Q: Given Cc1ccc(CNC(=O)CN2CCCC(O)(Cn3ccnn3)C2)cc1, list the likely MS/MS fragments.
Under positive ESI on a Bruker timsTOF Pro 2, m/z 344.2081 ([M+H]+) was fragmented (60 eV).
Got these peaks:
| M/Z | Height |
| :--- | :--- |
| 77.039 | 382 |
| 79.054 | 311 |
| 81.071 | 152 |
| 94.066 | 213 |
| 96.080 | 202 |
| 98.060 | 225 |
| 103.055 | 136 |
| 105.070 | 1000 |
| 109.051 | 32 |
| 110.098 | 277 |
| 228.109 | 36 |
CCS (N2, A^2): 187.6
